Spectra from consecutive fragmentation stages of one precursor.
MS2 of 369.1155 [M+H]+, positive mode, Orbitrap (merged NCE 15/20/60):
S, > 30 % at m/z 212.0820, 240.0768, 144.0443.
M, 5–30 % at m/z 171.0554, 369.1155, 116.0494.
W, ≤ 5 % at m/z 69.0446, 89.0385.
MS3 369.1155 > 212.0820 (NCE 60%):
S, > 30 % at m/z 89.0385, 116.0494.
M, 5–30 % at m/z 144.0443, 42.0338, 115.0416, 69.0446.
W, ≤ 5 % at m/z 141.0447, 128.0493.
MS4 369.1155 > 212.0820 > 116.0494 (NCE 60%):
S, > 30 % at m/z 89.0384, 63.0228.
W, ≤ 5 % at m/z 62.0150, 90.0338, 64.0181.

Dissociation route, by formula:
C19H15F2N4O2+ -(C7H5F2NO)-> C12H10N3O+ -(C4H4N2O)-> C8H6N+
- Elemental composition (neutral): C19H14F2N4O2
- Inferred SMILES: Cc1nnc(-c2cc3ccccc3n2CC(=O)Nc2ccc(F)cc2F)o1
